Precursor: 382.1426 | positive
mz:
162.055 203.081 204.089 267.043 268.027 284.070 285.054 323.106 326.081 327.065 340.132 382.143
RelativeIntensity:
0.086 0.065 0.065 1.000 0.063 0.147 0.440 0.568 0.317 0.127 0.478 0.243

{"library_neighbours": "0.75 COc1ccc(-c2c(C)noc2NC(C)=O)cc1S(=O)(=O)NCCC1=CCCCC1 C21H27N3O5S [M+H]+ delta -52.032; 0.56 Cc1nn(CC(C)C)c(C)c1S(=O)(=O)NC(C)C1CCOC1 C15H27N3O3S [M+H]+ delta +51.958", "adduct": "[M+H]+", "formula": "C17H23N3O5S", "neutral_losses": "C2H2O (ketene) to 340.132; C4H8 (butene) to 326.081", "smiles": "COc1ccc(-c2c(C)noc2NC(C)=O)cc1S(=O)(=O)NC(C)(C)C", "name": "N-{4-[3-(TERT-BUTYLSULFAMOYL)-4-METHOXYPHENYL]-3-METHYL-1,2-OXAZOL-5-YL}ACETAMIDE", "instrument": "Orbitrap ID-X", "collision_energy": "NCE 15%"}
